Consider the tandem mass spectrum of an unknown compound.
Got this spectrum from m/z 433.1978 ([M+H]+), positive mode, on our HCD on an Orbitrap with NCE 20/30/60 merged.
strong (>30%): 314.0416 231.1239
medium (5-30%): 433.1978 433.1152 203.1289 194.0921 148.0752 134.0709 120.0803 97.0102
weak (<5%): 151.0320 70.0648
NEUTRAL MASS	432.1910
FORMULA	C23H24N6O3
RDBE	15
SMILES	COc1ccccc1-c1ccc(=O)n(C2CN(C(=O)c3ccc(N4CCCC4)nn3)C2)n1
